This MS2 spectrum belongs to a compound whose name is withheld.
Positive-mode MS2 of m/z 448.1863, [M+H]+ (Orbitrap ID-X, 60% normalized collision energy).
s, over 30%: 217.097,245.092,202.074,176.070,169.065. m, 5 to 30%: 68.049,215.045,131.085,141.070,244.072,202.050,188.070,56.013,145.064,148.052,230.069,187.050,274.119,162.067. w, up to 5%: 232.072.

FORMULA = C25H25N3O5
SMILES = COc1ccc(OC)c(-c2cc(C(=O)N3CCC4(CC3)OC(=O)c3ccccc34)n(C)n2)c1
